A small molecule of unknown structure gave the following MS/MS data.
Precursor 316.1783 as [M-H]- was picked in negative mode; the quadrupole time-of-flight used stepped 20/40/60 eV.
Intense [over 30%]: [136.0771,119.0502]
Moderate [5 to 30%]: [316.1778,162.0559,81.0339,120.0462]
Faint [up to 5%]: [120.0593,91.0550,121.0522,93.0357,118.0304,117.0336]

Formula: C16H23N5O2
Smiles: CC(NC(=O)Nc1ccn(CCN(C)C)n1)c1cccc(O)c1
